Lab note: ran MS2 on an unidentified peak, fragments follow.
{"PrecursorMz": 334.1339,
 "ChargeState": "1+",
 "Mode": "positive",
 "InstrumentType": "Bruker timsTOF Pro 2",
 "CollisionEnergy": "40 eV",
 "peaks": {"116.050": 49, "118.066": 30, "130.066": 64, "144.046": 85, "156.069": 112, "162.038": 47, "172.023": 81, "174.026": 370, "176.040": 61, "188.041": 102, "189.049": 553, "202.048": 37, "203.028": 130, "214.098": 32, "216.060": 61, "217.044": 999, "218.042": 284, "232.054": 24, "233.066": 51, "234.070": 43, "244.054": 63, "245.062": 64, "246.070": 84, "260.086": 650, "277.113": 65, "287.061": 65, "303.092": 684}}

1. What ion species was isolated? [M+H]+
2. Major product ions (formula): 303.092 C14H15N4O2S+; 260.086 C13H14N3OS+; 217.044 C11H9N2OS+; 203.028 C10H7N2OS+; 189.049 C10H9N2S+; 188.041 C10H8N2S+; 174.026 C9H6N2S+; 156.069 C10H8N2+
3. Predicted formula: C15H19N5O2S
4. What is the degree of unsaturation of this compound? 9
5. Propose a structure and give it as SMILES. CNC(=O)NCCNC(=O)c1cccc(-n2ccnc2SC)c1
6. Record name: N-{2-[(methylcarbamoyl)amino]ethyl}-3-[2-(methylsulfanyl)-1H-imidazol-1-yl]benzamide
